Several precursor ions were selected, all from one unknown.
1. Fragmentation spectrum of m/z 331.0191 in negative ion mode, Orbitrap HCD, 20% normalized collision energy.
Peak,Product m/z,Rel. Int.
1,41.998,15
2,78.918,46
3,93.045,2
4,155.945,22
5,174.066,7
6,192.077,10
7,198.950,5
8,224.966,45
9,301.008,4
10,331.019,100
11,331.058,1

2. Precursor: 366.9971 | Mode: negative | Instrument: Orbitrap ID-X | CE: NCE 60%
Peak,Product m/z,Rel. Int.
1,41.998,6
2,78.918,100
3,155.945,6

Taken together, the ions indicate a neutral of 332.0264 from 331.0191 as [M-H]-, 332.0277 from 366.9971 as [M+Cl]-.
Question: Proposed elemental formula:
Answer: C14H13BrN4O
Question: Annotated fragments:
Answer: from the [M+Cl]- precursor, 155.945 C5H3BrN-; 78.918 Br-; 41.998 CNO-
Question: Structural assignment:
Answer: C1C(NC(=O)c2cncc(Br)c2)CN1c1ccccn1
